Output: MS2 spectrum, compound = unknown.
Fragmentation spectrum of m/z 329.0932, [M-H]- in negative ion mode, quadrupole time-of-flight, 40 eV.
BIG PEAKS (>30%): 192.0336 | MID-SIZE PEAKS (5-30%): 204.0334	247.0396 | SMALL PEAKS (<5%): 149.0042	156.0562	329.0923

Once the [M-H]- adduct is accounted for, M = 329.0932 + 1.0073 = 330.1005 Da.
formula_candidates=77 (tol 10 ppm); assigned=C15H15ClN6O; error=+2.7 ppm; rdbe=11
Product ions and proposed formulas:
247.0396 C11H8ClN4O-, loss of C4H6N2
204.0334 C10H7ClN3-, loss of C5H7N3O
192.0336 C9H7ClN3-, loss of C6H7N3O
156.0562 C9H6N3-, loss of C6H8ClN3O
Product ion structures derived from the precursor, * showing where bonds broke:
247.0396 *C(=O)NCCc1nc(-c2ccc(Cl)cc2)n[nH]1
204.0334 *CCc1nc(-c2ccc(Cl)cc2)n[nH]1
192.0336 *Cc1nc(-c2ccc(Cl)cc2)n[nH]1
156.0562 *Cc1nc(-c2ccc(*)cc2)n[nH]1
Pretty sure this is c1cnn(C)c1C(=O)NCCc1nc(-c2ccc(Cl)cc2)n[nH]1 - formula checks out as C15H15ClN6O.
